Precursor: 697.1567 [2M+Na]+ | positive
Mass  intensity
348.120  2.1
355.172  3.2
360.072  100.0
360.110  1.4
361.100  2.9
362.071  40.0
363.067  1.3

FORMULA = C15H16ClN3O4
INSTRUMENT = Bruker timsTOF Pro 2
COLLISION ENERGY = 40 eV
CCS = 246.0
